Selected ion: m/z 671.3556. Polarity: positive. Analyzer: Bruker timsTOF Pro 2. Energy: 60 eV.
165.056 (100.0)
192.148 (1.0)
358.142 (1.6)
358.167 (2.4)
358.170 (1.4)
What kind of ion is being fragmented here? [2M+H]+. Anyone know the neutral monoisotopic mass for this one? 335.1733. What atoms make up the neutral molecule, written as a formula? C18H25NO5. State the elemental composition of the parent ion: C36H51N2O10+. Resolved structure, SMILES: COc1cccc(OC)c1C(=O)OCC(=O)N1C(C)CCCC1C.
